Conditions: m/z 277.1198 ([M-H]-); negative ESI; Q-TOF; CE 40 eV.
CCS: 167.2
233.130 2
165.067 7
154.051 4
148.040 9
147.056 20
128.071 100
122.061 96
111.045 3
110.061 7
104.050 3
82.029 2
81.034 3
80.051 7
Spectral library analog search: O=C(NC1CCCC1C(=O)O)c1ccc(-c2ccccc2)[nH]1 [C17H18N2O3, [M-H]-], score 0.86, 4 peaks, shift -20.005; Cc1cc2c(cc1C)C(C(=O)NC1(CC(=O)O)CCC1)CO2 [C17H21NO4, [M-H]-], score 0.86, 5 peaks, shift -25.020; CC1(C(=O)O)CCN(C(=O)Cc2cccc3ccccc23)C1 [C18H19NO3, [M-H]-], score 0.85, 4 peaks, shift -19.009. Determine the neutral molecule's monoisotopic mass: 278.1267. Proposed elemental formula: C14H18N2O4. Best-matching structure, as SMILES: Cc1cc(C)c(C(=O)NC2CCC(C(=O)O)C2)c(=O)[nH]1. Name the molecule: (1S,3R)-3-(4,6-dimethyl-2-oxo-1,2-dihydropyridine-3-amido)cyclopentane-1-carboxylic acid.
